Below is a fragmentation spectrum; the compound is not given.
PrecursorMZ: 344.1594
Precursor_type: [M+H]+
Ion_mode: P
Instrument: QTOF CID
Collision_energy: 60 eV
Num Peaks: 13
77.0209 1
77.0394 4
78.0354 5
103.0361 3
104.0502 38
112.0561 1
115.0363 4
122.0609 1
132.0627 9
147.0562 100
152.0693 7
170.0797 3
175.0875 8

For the [M+H]+ case the neutral comes to 344.1594 - 1.0073 = 343.1521 Da.
Candidates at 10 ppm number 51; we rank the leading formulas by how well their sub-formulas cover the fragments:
C13H21F4N3O3 +0.6 ppm, 100%
C14H25F3NO3P -0.8 ppm, 100%
C11H18FN9O3 +1.3 ppm, 100%
C9H23FN7O4P -3.5 ppm, 100%
C16H20F3N3O2 +4.0 ppm, 100%
Coverage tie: C16H20F3N3O2 and C13H21F4N3O3. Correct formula C16H20F3N3O2, mass error +4.0 ppm, RDBE 7.
Identify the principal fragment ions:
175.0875 C7H12FN2O2+, loss of C9H9F2N
170.0797 C6H11F3NO+, loss of C10H10N2O
152.0693 C6H9F3N+, loss of C10H12N2O2
132.0627 C6H8F2N+, loss of C10H13FN2O2
115.0363 C3H6F3O+, loss of C13H15N3O
Portions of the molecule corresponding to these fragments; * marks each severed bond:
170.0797 *N1CCC(O)(C(F)(F)F)CC1
152.0693 *N1CCC(*)(C(F)(F)F)CC1
Our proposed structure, O=C(Nc1ccc(C2CCC2)cn1)N1CCC(O)(C(F)(F)F)CC1, matches the formula C16H20F3N3O2.
